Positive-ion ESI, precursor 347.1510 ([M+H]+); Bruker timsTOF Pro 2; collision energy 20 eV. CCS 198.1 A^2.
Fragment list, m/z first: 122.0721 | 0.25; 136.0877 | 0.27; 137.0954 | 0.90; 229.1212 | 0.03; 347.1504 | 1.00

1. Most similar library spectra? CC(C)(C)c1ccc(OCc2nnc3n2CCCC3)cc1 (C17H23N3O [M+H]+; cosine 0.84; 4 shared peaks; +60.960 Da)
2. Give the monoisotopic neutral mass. 346.1430
3. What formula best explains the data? C20H18N4O2
4. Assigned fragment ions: 136.0877 C7H10N3+; 122.0721 C6H8N3+
5. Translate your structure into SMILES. Cc1nnc(COc2ccc(Oc3ccc(C#N)cc3)cc2)n1C1CC1
